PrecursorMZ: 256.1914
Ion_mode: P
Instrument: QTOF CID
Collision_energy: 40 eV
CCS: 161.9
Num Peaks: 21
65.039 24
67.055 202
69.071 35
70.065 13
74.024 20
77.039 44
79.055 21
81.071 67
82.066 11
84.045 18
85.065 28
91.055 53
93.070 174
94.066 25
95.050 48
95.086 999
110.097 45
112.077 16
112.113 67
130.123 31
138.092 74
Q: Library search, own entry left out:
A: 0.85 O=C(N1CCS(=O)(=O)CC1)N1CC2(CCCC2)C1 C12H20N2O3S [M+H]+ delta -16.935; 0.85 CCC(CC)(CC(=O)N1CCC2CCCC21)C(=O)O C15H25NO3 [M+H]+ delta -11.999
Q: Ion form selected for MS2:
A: [M+H]+
Q: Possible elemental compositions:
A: C14H25NO3 (+2.7 ppm), C12H22FN5 (-7.1 ppm), C7H22FN7O2 (+8.7 ppm)
Q: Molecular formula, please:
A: C14H25NO3
Q: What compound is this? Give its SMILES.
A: COC1(CC(=O)NCC2(CO)CCCC2)CCC1
